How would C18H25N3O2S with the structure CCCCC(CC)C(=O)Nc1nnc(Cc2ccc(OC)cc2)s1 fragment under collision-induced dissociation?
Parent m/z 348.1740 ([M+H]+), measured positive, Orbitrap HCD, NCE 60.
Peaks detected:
222.070 16
121.064 42
114.012 100
75.001 5
59.990 3
58.995 17
57.070 34
